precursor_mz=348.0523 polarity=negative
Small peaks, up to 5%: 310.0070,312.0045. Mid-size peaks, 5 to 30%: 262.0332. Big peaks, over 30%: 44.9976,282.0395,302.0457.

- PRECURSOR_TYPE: [M+HCOO]-
- MONOISOTOPIC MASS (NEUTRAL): 303.0541
- Top-ranked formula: C13H12F3NO2S
- Structure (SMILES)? C(CC(F)(F)F)C(=O)NCc1cc(-c2ccco2)cs1
- Which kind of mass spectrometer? Orbitrap ID-X
- Which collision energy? 15% (normalized)
